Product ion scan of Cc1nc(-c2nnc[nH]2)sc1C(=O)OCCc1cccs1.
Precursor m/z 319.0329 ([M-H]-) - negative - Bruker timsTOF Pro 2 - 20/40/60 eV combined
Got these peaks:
strong (>30%): 319.033 [C13H11N4O2S2-] 209.014 [C7H5N4O2S-] 165.024 [C6H5N4S-] 93.021
weak (<5%): 178.032
Collision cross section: 180.3
